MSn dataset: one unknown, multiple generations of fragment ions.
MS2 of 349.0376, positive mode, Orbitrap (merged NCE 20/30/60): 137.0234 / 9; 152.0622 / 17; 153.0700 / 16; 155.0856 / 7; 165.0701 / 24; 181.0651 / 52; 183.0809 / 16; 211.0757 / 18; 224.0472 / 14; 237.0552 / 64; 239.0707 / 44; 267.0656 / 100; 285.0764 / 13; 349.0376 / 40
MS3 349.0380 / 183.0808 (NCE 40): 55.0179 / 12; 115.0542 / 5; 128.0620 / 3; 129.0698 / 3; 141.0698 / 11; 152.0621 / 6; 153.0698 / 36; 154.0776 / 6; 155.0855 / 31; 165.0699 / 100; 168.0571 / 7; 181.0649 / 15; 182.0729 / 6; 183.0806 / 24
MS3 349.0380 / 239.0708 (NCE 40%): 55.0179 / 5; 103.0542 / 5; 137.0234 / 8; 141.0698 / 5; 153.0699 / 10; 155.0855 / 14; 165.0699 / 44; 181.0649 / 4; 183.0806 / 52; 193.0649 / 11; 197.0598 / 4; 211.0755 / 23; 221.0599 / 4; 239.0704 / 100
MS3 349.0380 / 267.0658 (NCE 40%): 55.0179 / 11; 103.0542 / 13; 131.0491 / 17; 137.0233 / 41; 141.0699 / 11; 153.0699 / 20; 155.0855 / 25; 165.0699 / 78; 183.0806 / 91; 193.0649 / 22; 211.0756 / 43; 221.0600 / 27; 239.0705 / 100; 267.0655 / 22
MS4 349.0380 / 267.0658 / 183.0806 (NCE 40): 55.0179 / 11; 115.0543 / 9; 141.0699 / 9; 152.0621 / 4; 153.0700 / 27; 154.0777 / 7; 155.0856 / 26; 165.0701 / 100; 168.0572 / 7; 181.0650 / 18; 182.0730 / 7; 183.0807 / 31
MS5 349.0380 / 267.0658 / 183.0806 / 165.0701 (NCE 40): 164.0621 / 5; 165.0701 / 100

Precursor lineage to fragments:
C16H13O7S+, minus CH2O4S gives C15H11O3+
C16H13O7S+, minus H2O3S gives C16H11O4+
- Anyone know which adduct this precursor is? [M+H]+
- Proposed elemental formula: C16H12O7S
- Predicted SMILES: c1(O)ccc2c(=O)c(-c3ccc(OC)c(S(=O)(=O)O)c3)coc2c1
